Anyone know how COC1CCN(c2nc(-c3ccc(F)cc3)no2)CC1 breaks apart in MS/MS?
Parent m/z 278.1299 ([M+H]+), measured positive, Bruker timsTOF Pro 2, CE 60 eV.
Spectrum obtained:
• 67.043 = 157 C4H5N+
• 68.050 = 109 C4H6N+
• 70.066 = 323 C4H8N+
• 71.050 = 238 C4H7O+
• 75.024 = 295
• 80.050 = 175
• 82.066 = 793 C5H8N+
• 83.029 = 184
• 83.073 = 121 C5H9N+
• 95.030 = 1000 C6H4F+
• 122.040 = 246
• 135.036 = 327 C7H4FN2+
Ion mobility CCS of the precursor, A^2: 165.3
